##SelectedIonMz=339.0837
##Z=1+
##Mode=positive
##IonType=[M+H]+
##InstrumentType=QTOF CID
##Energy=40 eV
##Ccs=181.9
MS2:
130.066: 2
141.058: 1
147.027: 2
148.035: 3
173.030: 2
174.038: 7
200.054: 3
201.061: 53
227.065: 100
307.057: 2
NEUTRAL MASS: 338.0759
FORMULA: C15H18N2O3S2
GROUPS: methoxy, aniline nitrogen, sulfonamide, benzene ring, thiazole
SMILES: COC(C)c1nc(-c2ccc3c(c2)CCN3S(C)(=O)=O)cs1
